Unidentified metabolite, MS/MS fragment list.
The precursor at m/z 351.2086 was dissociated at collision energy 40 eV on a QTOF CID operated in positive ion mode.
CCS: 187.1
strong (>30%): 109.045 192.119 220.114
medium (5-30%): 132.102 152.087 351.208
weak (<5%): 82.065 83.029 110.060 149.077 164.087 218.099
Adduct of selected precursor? [M+H]+. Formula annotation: C19H27FN2O3. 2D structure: COCC1CN(C(=O)C2CCCN(Cc3cccc(F)c3)C2)CCO1.
